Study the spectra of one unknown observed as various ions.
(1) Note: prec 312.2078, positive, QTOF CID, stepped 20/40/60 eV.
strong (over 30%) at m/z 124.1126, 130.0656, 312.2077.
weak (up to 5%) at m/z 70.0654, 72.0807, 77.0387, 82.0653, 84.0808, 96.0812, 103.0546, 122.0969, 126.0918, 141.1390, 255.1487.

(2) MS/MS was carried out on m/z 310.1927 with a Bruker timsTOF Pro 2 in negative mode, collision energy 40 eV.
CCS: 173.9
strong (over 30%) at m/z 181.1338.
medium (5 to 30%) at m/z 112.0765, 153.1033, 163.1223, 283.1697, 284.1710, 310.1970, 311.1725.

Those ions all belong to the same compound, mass 311.2005 from 312.2078 as [M+H]+; 311.2000 from 310.1927 as [M-H]-.
FORMULA: C19H25N3O
FRAGMENTS: from the [M+H]+ precursor, 141.1390 C8H17N2+; 130.0656 C9H8N+; 124.1126 C8H14N+; 96.0812 C6H10N+; 70.0654 C4H8N+
SMILES: O=C(CCc1c[nH]c2ccccc12)NC1CCN(C2CC2)CC1
